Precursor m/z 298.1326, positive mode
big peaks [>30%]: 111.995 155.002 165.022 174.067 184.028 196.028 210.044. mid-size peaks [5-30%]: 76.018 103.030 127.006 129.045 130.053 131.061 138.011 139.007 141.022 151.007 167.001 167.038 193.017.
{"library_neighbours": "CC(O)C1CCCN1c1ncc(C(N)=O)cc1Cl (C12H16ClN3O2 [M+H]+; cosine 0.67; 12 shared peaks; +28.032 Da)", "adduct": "[M+H]+", "neutral_mass": "297.1244", "candidate_formulas": "C11H23NO6S (+2.4 ppm), C10H13F2N9 (-2.9 ppm), C14H20ClN3O2 (+3.1 ppm), C17H16FN3O (-8.1 ppm); 28 CHNOPSFCl formulas within 10 ppm", "formula": "C14H20ClN3O2", "precursor_ion": "C14H21ClN3O2+", "fragments": "210.044 C9H9ClN3O+, 196.028 C8H7ClN3O+, 165.022 C8H6ClN2+, 155.002 C6H4ClN2O+, 111.995 C5H3ClN+", "name": "5-chloro-6-(3-propoxypiperidin-1-yl)pyridine-3-carboxamide", "smiles": "CCCOC1CCCN(c2ncc(C(N)=O)cc2Cl)C1", "instrument": "Bruker timsTOF Pro 2", "collision_energy": "60 eV", "ccs": "168.0"}
